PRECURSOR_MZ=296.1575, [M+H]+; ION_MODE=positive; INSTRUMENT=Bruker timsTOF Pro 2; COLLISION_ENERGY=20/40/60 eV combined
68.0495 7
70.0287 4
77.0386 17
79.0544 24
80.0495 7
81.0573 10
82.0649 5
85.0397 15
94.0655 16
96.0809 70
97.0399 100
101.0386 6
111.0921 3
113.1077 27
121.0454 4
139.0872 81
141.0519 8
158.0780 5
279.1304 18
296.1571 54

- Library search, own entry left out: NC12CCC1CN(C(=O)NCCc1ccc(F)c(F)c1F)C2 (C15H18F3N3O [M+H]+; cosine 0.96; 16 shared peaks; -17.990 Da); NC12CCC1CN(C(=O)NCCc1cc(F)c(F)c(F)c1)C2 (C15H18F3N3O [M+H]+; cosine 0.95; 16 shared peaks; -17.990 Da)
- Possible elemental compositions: C17H23ClFN (-0.3 ppm), C15H19F2N3O (+2.0 ppm), C8H16F3N9 (+7.3 ppm); 18 CHNOPSFCl formulas within 10 ppm
- what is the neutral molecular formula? C15H19F2N3O
- Fragment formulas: 279.1304 C15H17F2N2O+; 139.0872 C7H11N2O+; 113.1077 C6H13N2+; 97.0399 C4H5N2O+; 96.0809 C6H10N+; 94.0655 C6H8N+; 79.0544 C6H7+; 77.0386 C6H5+
- Annotated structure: O=C(NCCc1ccc(F)cc1F)N1CC2CCC2(N)C1
- Exam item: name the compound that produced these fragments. rac-(1R,5S)-1-amino-N-[2-(2,4-difluorophenyl)ethyl]-3-azabicyclo[3.2.0]heptane-3-carboxamide
